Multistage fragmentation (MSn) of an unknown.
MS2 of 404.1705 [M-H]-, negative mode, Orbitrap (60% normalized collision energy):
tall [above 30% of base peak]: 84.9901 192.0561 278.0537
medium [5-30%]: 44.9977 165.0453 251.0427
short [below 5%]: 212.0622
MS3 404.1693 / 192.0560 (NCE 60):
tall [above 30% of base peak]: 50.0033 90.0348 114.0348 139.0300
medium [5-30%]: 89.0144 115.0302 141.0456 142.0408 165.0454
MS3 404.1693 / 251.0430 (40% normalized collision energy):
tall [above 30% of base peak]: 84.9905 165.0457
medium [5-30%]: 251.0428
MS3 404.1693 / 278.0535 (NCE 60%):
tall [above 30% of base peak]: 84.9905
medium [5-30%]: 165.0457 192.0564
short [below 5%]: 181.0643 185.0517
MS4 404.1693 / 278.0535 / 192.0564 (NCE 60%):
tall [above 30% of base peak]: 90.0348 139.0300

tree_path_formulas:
C20H21F3N5O-, minus C8H15F3N2O gives C12H6N3-
formula	C20H22F3N5O
smiles	CN1CCC(CNc2ccc3ncc(-c4cccc(OC(F)(F)F)c4)n3n2)CC1
